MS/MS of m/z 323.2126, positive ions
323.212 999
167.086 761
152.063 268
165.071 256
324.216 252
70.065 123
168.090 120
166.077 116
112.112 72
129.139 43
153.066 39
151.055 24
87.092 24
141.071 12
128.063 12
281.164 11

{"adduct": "[M+H]+", "formula": "C21H26N2O", "precursor_ion": "C21H27N2O+", "groups": "amide, tertiary amine, benzene ring, pyrrolidine", "smiles": "CC(C)N1CCC(NC(=O)C(c2ccccc2)c2ccccc2)C1", "instrument": "Bruker timsTOF Pro 2", "collision_energy": "20/40/60 eV combined", "ccs": "181.8"}
